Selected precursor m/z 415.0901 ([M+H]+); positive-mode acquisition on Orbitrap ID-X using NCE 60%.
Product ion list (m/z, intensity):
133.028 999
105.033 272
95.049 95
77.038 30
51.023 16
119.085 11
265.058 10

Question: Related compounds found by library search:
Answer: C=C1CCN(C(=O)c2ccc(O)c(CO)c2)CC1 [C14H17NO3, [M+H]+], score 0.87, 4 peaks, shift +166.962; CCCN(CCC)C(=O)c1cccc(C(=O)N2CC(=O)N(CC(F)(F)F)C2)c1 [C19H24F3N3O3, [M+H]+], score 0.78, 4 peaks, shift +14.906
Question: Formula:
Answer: C21H13F3N2O4
Question: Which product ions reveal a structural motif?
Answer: 105.033 = benzoyl; 77.038 = phenyl
Question: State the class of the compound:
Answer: Benzofuranones
Question: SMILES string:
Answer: O=C1OC(OC(=O)c2cccnc2Nc2cccc(C(F)(F)F)c2)c2ccccc21
Question: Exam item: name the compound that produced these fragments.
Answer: Talniflumate
